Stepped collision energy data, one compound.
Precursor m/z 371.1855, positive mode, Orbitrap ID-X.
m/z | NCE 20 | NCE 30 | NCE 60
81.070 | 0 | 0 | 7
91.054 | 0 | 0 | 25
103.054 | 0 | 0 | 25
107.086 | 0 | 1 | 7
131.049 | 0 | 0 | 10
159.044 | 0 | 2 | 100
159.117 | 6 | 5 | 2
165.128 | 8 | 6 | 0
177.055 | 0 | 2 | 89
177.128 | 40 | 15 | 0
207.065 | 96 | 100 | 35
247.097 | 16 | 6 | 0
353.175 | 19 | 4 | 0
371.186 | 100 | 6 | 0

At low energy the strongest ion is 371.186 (C22H27O5+), but at high energy 159.044 (C10H7O2+) outgrows it.
{"adduct": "[M+H-H2O]+", "fragments": "353.175 C22H25O4+, 247.097 C14H15O4+, 207.065 C11H11O4+, 177.128 C12H17O+, 177.055 C10H9O3+, 159.044 C10H7O2+, 103.054 C8H7+, 91.054 C7H7+", "formula": "C22H28O6", "name": "Mycophenolic acid IV", "smiles": "C(CCC(C)=CCc1c(O)c2c(c(C)c1OC)COC2=O)=C(C)CCC(=O)O"}
